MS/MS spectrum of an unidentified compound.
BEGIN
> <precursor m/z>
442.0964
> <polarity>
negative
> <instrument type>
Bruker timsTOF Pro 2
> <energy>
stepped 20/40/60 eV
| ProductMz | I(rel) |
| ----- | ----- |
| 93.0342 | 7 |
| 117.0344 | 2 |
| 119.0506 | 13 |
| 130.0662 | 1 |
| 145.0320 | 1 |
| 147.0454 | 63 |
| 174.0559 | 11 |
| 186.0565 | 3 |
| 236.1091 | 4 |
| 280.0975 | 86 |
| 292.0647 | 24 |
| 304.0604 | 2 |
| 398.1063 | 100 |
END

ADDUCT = [M+HCOO]-
FORMULA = C21H19NO5S
SMILES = O=C(c1cc2ccccc2oc1=O)N(Cc1ccccc1)C1CCS(=O)(=O)C1
